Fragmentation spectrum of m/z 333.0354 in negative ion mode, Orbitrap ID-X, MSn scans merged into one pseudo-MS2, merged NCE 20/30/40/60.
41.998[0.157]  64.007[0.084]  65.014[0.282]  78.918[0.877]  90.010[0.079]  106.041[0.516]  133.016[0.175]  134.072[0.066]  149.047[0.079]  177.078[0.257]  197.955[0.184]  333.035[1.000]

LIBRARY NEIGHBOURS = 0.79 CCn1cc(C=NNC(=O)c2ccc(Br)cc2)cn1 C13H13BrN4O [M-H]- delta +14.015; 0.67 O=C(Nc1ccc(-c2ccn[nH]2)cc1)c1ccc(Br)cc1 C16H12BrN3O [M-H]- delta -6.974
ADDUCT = [M-H]-
FORMULA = C14H15BrN4O
FRAGMENTS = 197.955 C7H5BrNO-, 177.078 C8H9N4O-, 106.041 C5H4N3-, 78.918 Br-, 41.998 CNO-
SMILES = C(=O)(NN=Cc1cnn(CC)c1C)c1cccc(Br)c1
